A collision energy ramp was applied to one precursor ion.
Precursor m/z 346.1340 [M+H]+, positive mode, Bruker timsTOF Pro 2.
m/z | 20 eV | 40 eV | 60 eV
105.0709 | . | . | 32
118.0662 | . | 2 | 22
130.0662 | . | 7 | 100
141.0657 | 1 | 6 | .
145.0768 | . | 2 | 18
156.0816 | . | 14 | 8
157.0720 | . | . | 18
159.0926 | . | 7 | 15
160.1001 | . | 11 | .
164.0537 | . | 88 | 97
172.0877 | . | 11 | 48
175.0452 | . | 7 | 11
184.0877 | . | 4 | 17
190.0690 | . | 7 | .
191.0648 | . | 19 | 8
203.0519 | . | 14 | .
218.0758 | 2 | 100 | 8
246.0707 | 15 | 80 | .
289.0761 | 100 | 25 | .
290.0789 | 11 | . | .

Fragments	289.0761 C13H13N4O2S+; 246.0707 C12H12N3OS+; 218.0758 C11H12N3S+; 172.0877 C10H10N3+; 105.0709 C8H9+
Formula	C16H19N5O2S
Smiles	Cc1ccc(-n2cnnc2SCC(=O)NC(=O)NC2CC2)c(C)c1
